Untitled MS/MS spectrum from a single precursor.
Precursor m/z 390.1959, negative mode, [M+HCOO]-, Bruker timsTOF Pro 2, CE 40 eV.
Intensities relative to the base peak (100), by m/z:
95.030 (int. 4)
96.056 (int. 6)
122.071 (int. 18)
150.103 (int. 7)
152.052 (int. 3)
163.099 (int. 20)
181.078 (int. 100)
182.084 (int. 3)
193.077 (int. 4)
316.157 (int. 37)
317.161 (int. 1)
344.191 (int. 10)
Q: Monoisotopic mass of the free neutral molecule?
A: 345.1965
Q: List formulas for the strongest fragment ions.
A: 344.191 C18H23FN5O-; 181.078 C9H10FN2O-; 163.099 C8H11N4-; 150.103 C8H12N3-; 122.071 C6H8N3-
Q: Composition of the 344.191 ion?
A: C18H23FN5O-
Q: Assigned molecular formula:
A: C18H24FN5O
Q: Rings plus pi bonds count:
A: 9
Q: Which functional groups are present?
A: amide, tertiary amine, benzene ring, piperidine, aryl fluoride
Q: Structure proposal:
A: CCn1cnnc1C1CCCN(CC(=O)NCc2ccc(F)cc2)C1
